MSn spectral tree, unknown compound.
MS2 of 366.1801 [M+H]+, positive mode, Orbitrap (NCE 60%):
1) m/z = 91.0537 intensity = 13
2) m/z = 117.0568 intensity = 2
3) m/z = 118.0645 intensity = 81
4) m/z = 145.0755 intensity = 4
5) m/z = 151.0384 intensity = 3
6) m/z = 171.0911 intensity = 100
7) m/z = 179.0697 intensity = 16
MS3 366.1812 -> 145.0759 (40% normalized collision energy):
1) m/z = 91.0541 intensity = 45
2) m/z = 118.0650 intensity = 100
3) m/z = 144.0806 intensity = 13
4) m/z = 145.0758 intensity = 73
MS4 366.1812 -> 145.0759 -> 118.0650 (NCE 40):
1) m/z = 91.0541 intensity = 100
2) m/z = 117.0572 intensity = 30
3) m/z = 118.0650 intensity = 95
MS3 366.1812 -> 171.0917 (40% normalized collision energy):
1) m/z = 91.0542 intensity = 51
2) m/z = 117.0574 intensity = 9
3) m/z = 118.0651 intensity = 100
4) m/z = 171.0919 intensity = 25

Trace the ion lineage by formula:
C21H24N3O3+ -(C12H15NO3)-> C9H9N2+ -(CHN)-> C8H8N+
C21H24N3O3+ -(C10H13NO3)-> C11H11N2+
Question: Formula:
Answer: C21H23N3O3
Question: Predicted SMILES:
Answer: COC(=O)c1cc(CNC(C)c2ncc(-c3ccccc3)[nH]2)ccc1OC
